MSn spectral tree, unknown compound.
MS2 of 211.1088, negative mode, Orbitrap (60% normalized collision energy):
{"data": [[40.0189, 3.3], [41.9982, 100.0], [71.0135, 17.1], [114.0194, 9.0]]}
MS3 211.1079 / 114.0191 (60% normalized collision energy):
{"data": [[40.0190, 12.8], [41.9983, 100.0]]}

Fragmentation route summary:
C10H15N2O3-, minus C6H11N gives C4H4NO3-
Q: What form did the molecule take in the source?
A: [M-H]-
Q: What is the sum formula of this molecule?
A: C10H16N2O3
Q: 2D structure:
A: N1(C(=O)NC(C)C(=O)O)CC2CCC1C2
